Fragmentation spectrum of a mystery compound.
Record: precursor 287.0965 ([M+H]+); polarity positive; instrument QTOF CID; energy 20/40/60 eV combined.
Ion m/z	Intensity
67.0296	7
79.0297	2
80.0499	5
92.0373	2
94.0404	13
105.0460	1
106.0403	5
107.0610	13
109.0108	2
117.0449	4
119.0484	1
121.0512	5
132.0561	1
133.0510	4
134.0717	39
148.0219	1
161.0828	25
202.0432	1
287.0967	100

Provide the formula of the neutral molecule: C14H14N4OS. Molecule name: 6-[2-methyl-6-(thiophen-3-yl)morpholin-4-yl]pyrimidine-4-carbonitrile. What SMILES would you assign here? CC1CN(c2cc(C#N)ncn2)CC(c2ccsc2)O1.
